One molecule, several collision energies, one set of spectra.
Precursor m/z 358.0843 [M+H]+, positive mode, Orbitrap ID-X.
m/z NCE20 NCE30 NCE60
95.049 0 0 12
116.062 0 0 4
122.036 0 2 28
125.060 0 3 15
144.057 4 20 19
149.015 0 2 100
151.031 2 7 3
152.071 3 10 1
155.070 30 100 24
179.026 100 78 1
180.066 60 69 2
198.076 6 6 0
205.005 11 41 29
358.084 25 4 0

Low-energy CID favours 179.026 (C10H8ClO+), whereas high-energy CID favours 149.015 (C9H6Cl+).
- Main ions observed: 205.005 C11H6ClO2+, 180.066 C9H10NO3+, 179.026 C10H8ClO+, 152.071 C8H10NO2+, 149.015 C9H6Cl+, 125.060 C7H9O2+, 95.049 C6H7O+
- Which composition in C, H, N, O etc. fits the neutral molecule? C19H16ClNO4
- Compound: 2-Furancarboxamide, 5-(4-chlorophenyl)-N-(3,5-dimethoxyphenyl)-
- Translate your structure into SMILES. COc1cc(NC(=O)c2ccc(-c3ccc(Cl)cc3)o2)cc(OC)c1
